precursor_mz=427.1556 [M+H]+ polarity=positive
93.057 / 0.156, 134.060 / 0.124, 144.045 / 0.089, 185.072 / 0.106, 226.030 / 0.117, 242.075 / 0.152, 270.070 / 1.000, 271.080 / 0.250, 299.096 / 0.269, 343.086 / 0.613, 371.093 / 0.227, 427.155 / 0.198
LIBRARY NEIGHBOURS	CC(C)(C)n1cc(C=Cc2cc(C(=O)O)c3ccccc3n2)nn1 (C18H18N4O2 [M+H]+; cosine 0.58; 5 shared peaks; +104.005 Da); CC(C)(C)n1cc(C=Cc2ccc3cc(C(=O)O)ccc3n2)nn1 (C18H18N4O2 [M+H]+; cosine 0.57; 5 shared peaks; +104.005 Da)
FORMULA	C20H22N6O3S
FRAGMENTS	371.093 C16H15N6O3S+, 93.057 C6H7N+
SMILES	CC(C)(C)OC(=O)N1CCc2nc(NC(=O)c3cn(-c4ccccc4)nn3)sc2C1
INSTRUMENT	Bruker timsTOF Pro 2
COLLISION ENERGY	stepped 20/40/60 eV
CCS	216.2
